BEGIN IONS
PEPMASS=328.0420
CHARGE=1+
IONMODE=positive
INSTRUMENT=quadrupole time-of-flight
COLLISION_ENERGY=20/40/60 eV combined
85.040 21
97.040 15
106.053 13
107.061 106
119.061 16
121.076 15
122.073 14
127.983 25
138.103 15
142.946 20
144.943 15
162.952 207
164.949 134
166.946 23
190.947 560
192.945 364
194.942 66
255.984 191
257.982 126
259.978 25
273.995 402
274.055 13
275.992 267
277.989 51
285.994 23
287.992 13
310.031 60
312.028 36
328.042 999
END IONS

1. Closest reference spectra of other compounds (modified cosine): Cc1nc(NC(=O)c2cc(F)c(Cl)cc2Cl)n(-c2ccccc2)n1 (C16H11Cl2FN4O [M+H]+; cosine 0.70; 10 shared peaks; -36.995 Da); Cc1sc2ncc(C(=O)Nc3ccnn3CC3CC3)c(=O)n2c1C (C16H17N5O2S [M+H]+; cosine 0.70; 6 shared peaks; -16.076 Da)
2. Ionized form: [M+H]+
3. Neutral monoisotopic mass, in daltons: 327.0341
4. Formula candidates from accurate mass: C17H7F2NO4 (+1.3 ppm), C14H12Cl2FN3O (+1.8 ppm), C8H13ClF3NO7 (+4.5 ppm), C14H14ClNO4S (+4.6 ppm), C7H17Cl2FN3O4P (+9.0 ppm); 90 CHNOPSFCl formulas within 10 ppm
5. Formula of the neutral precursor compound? C14H12Cl2FN3O
6. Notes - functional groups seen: amide, benzene ring, imidazole, aryl fluoride, aryl chloride
7. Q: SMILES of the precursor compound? O=C(Nc1nccn1CC1CC1)c1cc(F)c(Cl)cc1Cl
8. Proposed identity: 2,4-dichloro-N-[1-(cyclopropylmethyl)-1H-imidazol-2-yl]-5-fluorobenzamide
